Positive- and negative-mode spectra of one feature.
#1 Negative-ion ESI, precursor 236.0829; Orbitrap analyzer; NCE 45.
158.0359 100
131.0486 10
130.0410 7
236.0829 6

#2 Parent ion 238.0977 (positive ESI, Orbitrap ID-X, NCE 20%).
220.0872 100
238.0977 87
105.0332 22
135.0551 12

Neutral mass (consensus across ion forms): 237.0902 from 236.0829 as [M-H]-; 237.0904 from 238.0977 as [M+H]+
1. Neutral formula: C14H11N3O
2. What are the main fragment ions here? from the [M+H]+ precursor, 220.0872 C14H10N3+, 105.0332 C7H5O+
3. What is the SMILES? O=C(Nc1cc2cc[nH]c2cn1)c1ccccc1
4. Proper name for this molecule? OAC1
